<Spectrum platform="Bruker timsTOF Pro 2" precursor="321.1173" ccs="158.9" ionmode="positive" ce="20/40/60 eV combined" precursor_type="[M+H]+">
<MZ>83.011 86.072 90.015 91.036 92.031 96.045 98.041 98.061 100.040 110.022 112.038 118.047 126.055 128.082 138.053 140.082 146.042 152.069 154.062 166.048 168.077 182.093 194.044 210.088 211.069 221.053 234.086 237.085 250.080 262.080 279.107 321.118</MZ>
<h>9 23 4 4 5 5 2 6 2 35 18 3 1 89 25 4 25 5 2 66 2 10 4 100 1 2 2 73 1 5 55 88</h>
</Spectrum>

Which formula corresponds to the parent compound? C12H15F3N4O3. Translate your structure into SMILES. N1(CC(F)(F)F)CC(C(=O)N(C)Cc2noc(C)n2)CC1=O.
